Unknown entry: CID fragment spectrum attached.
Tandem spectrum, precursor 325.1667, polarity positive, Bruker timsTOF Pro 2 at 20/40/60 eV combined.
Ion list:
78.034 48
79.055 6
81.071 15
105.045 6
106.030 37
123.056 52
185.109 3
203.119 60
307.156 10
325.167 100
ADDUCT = [M+H]+
FORMULA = C18H20N4O2
GROUPS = amide, pyridine
SMILES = O=C(NC1CCC(NC(=O)c2ccccn2)CC1)c1ccccn1
